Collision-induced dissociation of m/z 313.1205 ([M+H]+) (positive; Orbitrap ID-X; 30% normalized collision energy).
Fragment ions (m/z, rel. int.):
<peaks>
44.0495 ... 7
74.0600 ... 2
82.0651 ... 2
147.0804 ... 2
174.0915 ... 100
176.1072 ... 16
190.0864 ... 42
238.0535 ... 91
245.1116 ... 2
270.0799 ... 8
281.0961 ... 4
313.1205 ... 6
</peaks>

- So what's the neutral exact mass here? 312.1144
- Elemental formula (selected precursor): C14H21N2O4S+
- Which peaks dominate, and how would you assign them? 281.0961 C13H17N2O3S+; 270.0799 C12H16NO4S+; 238.0535 C11H12NO3S+; 176.1072 C11H14NO+; 174.0915 C11H12NO+; 44.0495 C2H6N+
- Identify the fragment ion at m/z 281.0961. C13H17N2O3S+
- What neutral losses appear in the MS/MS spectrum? CH4O (methanol) to 281.0961
- From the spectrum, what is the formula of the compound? C14H20N2O4S
- IHD? 6
- Substructures: lactam; methoxy; sulfonamide; benzene ring
- Any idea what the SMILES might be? COCCNS(=O)(=O)c1ccc(N2CCCCC2=O)cc1
